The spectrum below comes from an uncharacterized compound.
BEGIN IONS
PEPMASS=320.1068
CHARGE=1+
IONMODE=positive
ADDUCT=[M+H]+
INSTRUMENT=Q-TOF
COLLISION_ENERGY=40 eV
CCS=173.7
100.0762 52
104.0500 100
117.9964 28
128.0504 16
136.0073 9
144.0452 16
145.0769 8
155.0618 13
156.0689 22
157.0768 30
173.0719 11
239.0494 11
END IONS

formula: C15H17N3O3S
smiles: O=S(=O)(c1cnc(-c2ccccc2)nc1)N1CCCC1CO
